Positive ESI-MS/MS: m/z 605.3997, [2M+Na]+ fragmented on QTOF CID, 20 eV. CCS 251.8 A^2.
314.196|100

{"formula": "C15H25N5O", "precursor_ion": "C30H50N10NaO2+", "fragments": "314.196 C15H25N5NaO+"}
